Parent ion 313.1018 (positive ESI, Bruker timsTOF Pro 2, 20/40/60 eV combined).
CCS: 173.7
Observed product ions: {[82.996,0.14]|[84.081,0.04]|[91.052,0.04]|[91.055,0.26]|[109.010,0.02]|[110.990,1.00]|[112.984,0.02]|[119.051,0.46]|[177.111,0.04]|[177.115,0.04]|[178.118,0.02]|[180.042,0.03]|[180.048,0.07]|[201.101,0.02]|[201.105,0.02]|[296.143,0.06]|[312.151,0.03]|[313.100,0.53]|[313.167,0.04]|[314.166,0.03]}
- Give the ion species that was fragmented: [M+H-H2O]+
- State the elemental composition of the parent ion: C17H17N2O2S+
- What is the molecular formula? C17H18N2O3S
- Functional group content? amide, phenol, benzene ring, piperazine, thiophene
- In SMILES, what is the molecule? O=C(Cc1ccccc1O)N1CCN(C(=O)c2ccsc2)CC1
